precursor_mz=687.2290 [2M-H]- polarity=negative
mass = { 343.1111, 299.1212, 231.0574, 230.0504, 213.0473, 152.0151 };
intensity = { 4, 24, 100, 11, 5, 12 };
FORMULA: C18H17FN2O4
FRAGMENTS: 231.0574 C12H8FN2O2-; 152.0151 C7H3FNO2-
SMILES: O=C(O)c1cncc(C(=O)Nc2ccc(F)cc2OC2CCCC2)c1
INSTRUMENT: Bruker timsTOF Pro 2
COLLISION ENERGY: 60 eV
CCS: 252.7
